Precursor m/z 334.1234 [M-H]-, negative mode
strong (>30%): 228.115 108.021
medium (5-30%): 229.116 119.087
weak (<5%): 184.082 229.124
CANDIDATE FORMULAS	C16H21N3O3S (+0.9 ppm), C17H14FN7 (+3.6 ppm), C12H22F4NO3P (+9.9 ppm); 57 CHNOPSFCl formulas within 10 ppm
FORMULA	C16H21N3O3S
GROUPS	amide; sulfone; benzene ring; pyrazole
NAME	N-[1-(2-methanesulfonylethyl)-1H-pyrazol-3-yl]-4-(propan-2-yl)benzamide
SMILES	c1(C(C)C)ccc(C(=O)Nc2ccn(CCS(C)(=O)=O)n2)cc1
INSTRUMENT	Bruker timsTOF Pro 2
COLLISION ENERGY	40 eV
CCS	190.3
